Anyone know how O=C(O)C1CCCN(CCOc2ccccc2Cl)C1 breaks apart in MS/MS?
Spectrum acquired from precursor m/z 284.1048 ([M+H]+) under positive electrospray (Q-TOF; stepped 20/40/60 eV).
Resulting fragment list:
82.0653:7[C5H8N+] 83.0732:7[C5H9N+] 84.0810:11[C5H10N+] 91.0544:6[C7H7+] 96.0810:8[C6H10N+] 100.0392:2[C4H6NO2+] 110.0967:15[C7H12N+] 129.0783:3[C6H11NO2+] 155.0261:3[C8H8ClO+] 156.1025:24[C8H14NO2+] 198.0684:3[C10H13ClNO+] 238.1002:13[C13H17ClNO+] 266.0946:5[C14H17ClNO2+] 284.1058:100[C14H19ClNO3+]
Ion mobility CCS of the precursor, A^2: 161.4
